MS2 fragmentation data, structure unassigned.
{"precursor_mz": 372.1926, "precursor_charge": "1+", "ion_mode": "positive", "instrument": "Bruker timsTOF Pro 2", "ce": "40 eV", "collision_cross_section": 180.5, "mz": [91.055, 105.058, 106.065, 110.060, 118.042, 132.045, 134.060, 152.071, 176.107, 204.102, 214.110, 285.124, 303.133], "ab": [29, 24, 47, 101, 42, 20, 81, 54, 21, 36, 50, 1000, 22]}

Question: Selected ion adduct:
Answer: [M+H]+
Question: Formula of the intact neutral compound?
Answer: C20H25N3O4
Question: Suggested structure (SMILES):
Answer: Cc1noc(C)c1CCC(=O)NCc1ccc(C(=O)N2CCOCC2)cc1
